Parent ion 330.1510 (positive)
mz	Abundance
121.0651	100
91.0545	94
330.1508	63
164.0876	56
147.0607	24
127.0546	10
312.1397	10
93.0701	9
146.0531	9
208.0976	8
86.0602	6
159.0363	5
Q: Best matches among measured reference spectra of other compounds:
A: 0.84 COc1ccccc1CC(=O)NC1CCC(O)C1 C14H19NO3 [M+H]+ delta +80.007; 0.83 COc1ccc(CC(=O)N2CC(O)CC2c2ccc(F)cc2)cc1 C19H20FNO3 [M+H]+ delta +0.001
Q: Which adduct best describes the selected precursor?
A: [M+H]+
Q: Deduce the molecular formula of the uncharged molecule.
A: C19H20FNO3
Q: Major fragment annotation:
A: 164.0876 C10H11FN+; 147.0607 C10H8F+; 127.0546 C10H7+; 121.0651 C8H9O+; 91.0545 C7H7+
Q: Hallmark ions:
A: 91.0545 = benzyl/tropylium
Q: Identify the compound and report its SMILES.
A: COc1ccccc1CC(=O)N1CC(O)CC1c1ccc(F)cc1
Q: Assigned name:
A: 1-[2-(4-fluorophenyl)-4-hydroxypyrrolidin-1-yl]-2-(2-methoxyphenyl)ethan-1-one
Q: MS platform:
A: Bruker timsTOF Pro 2
Q: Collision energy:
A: 20/40/60 eV combined
Q: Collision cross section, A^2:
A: 173.9
